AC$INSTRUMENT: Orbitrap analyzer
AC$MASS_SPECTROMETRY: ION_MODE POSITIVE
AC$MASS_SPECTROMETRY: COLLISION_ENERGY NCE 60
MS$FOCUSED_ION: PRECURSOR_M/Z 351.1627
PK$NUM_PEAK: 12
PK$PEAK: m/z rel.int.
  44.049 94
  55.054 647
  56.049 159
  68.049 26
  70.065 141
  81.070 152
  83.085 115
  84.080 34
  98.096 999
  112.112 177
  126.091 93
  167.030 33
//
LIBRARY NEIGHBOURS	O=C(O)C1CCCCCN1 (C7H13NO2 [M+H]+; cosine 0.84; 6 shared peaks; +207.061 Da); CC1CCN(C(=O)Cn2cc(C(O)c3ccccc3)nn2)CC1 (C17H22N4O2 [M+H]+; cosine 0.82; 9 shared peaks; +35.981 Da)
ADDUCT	[M+H]+
FORMULA	C17H20F2N4O2
FRAGMENTS	112.112 C7H14N+, 98.096 C6H12N+, 83.085 C6H11+, 81.070 C6H9+, 70.065 C4H8N+, 56.049 C3H6N+, 55.054 C4H7+, 44.049 C2H6N+
GROUPS	amide; benzene ring; piperidine; aryl fluoride
SMILES	CC1CCCCN1C(=O)Cn1cc(COc2cc(F)cc(F)c2)nn1
